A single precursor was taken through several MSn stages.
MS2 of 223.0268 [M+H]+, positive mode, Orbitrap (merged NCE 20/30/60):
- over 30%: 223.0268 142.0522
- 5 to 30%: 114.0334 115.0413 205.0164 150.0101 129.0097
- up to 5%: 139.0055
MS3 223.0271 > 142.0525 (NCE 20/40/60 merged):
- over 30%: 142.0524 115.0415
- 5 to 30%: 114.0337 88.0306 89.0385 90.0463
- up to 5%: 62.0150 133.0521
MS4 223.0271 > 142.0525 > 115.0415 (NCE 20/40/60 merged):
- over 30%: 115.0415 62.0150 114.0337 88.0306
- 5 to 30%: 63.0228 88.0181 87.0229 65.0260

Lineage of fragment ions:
C10H8ClN2O2+ -(CH2ClO2)-> C9H6N2+ -(CHN)-> C8H5N+
Write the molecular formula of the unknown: C10H7ClN2O2
Candidate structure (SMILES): O=C(O)c1ccn(-c2cccc(Cl)c2)n1
